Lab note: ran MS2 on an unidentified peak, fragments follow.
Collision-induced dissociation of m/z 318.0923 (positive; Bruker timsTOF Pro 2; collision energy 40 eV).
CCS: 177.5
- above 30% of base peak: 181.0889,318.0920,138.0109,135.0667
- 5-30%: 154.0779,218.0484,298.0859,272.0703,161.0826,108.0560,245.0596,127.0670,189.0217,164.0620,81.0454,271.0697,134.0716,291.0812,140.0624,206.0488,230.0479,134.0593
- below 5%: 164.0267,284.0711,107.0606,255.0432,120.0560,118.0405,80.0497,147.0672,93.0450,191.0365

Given [M+H]+, one obtains M = 318.0923 - 1.0073 = 317.0850 Da.
Accurate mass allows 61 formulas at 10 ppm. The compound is C15H13ClFN5 (+2.1 ppm, 11 rings plus double bonds).
Assign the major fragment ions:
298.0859 C15H13ClN5+, loss of hydrogen fluoride (FH)
284.0711 C14H11ClN5+, loss of CH3F
272.0703 C13H11ClN5+, loss of C2H3F
206.0488 C10H9ClN3+, loss of C5H5FN2
189.0217 C10H6ClN2+, loss of C5H8FN3
108.0560 C5H6N3+, loss of C10H8ClFN2
81.0454 C4H5N2+, loss of C11H9ClFN3
Our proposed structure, Clc1cccc(-c2nccc(Nc3cnn(CCF)c3)n2)c1, matches the formula C15H13ClFN5.
Alternative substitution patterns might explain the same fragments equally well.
